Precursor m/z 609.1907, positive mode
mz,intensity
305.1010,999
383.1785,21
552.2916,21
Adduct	[2M+H]+
Neutral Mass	304.0915
Formula	C12H20N2O3S2
Instrument	Bruker timsTOF Pro 2
Collision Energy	20 eV
Ccs	246.1
